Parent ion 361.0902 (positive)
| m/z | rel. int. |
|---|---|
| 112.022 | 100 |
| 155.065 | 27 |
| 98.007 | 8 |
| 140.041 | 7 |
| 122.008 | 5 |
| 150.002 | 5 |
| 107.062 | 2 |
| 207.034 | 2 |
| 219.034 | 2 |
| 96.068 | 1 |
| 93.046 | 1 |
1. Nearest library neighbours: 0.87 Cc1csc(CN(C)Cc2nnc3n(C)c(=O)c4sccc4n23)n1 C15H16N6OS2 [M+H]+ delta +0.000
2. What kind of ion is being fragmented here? [M+H]+
3. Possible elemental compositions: C22H14ClFN2 (-0.1 ppm), C15H16N6OS2 (+0.6 ppm), C11H17Cl2F3N6 (-4.1 ppm); 131 CHNOPSFCl formulas within 10 ppm
4. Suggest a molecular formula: C15H16N6OS2
5. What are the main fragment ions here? 155.065 C7H11N2S+; 112.022 C5H6NS+; 98.007 C4H4NS+
6. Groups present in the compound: tertiary amine; thiophene; thiazole; pyrimidine
7. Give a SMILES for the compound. CN(CCc1nccs1)Cc1nnc2n(C)c(=O)c3sccc3n12
8. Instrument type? Bruker timsTOF Pro 2
9. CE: 60 eV
10. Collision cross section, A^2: 179.9
